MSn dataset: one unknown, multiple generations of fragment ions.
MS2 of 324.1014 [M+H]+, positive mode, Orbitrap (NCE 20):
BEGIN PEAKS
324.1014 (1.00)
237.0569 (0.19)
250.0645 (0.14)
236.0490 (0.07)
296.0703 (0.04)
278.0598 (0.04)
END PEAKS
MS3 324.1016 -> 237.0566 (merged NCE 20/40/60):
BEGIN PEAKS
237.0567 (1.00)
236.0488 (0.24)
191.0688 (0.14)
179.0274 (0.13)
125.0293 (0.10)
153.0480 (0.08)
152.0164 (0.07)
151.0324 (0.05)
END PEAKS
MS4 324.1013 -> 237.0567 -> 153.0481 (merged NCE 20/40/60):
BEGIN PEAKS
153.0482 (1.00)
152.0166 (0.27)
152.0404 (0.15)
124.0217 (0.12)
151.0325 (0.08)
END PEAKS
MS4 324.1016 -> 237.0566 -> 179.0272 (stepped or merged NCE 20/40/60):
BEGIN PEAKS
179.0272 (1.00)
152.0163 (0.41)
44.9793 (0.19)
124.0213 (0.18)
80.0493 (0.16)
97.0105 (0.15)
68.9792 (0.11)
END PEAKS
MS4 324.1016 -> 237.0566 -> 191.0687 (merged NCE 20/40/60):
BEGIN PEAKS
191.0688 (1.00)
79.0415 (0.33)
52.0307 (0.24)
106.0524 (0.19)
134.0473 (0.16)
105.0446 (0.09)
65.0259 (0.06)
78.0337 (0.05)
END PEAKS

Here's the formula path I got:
C14H18N3O4S+ -(C4H7O2)-> C10H11N3O2S+ -(CH2S)-> C9H9N3O2+
Give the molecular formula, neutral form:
C14H17N3O4S
In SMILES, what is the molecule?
c1nc2c(c(SCC(=O)OCC)c1C)c(=O)n(C)c(=O)n2C
